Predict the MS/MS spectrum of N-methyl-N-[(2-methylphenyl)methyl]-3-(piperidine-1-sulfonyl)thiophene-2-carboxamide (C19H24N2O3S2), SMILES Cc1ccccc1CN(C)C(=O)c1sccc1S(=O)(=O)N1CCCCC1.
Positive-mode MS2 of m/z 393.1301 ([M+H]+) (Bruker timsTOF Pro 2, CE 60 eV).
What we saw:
Tall [>30%]: 105.0708
Medium [5-30%]: 77.0397, 79.0553, 103.0552
Ion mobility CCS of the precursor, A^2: 186.4
